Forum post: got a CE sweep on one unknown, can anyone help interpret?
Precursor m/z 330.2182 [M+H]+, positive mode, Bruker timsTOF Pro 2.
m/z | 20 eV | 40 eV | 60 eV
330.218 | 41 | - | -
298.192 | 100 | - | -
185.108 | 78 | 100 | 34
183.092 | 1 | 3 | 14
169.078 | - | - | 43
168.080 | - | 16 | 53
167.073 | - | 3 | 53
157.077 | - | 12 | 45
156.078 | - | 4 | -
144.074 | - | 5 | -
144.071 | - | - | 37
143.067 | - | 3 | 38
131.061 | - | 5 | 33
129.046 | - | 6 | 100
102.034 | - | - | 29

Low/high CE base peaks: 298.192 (C18H24N3O+) / 129.046 (C8H5N2+).
What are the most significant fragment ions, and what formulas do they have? 298.192 C18H24N3O+, 185.108 C12H13N2+, 183.092 C12H11N2+, 169.078 C11H9N2+, 168.080 C12H10N+, 167.073 C12H9N+, 157.077 C10H9N2+, 131.061 C8H7N2+
Determine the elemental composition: C19H27N3O2
Tentative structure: COC1(CNC2CCCN(c3ccccc3C#N)C2)CCOCC1
Name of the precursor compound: 2-(3-{[(4-methoxyoxan-4-yl)methyl]amino}piperidin-1-yl)benzonitrile
